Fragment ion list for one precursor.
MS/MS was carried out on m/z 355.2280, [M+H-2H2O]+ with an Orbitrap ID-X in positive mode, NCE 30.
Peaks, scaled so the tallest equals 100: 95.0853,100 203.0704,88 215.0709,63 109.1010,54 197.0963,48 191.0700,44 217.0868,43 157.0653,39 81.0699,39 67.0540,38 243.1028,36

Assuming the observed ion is [M+H-2H2O]+, M is 355.2280 + 35.0139 = 390.2419 Da.
21 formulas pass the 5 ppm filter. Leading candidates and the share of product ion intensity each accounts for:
C16H34N6O3S +1.4 ppm, 63%
C23H34O5 +3.1 ppm, 100%
C21H31FN4O2 -3.2 ppm, 47%
C21H36F2O2S +3.7 ppm, 85%
C13H32F2N6O5 +4.2 ppm, 75%
Peak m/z 197.0963 is consistent with C14H13O+, a subformula of C23H34O5 but not of C21H36F2O2S.
Formula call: C23H34O5 | +3.1 ppm | RDBE 7
Major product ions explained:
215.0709 C13H11O3+, loss of C10H20
203.0704 C12H11O3+, loss of C11H20
197.0963 C14H13O+, loss of C9H18O2
109.1010 C8H13+, loss of C15H18O3
95.0853 C7H11+, loss of C16H20O3
The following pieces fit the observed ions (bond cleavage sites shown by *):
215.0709 *CC1Cc2c(cccc2OCC(=O)O)CC1*
203.0704 *C1Cc2cccc(OCC(=O)O)c2CC1*
197.0963 *CC1C(O)CC2Cc3c(*)cccc3CC21
109.1010 *CCC(*)CCCCC
Assign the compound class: Phenoxyacetic acid derivatives
Annotated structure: Treprostinil (C23H34O5), CCCCCC(O)CCC1C(O)CC2Cc3c(cccc3OCC(=O)O)CC21
